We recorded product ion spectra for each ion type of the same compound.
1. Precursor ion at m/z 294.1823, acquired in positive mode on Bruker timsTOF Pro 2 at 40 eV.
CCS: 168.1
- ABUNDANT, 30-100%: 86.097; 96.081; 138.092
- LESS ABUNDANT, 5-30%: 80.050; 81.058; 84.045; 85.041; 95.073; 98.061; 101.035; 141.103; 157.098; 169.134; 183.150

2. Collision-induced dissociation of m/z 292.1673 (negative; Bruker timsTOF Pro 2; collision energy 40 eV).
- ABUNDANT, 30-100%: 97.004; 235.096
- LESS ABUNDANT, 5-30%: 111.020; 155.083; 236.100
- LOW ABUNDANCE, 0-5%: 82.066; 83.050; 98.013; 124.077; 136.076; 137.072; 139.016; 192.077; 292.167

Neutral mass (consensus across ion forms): 293.1750 from 294.1823 as [M+H]+, 293.1746 from 292.1673 as [M-H]-
formula	C15H23N3O3
fragments	from the [M+H]+ precursor, 157.098 C7H13N2O2+, 141.103 C7H13N2O+, 138.092 C8H12NO+, 96.081 C6H10N+, 86.097 C5H12N+
smiles	CCC(C)C1NC(=O)N(CC(C)c2c(C)noc2C)C1=O
